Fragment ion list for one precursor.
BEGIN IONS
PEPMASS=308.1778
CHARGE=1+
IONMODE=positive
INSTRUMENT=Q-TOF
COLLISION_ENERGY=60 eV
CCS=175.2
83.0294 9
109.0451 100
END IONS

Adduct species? [M+H]+. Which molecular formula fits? C16H22FN3O2. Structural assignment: CN(CC(=O)NC1CCCCNC1=O)Cc1cccc(F)c1.
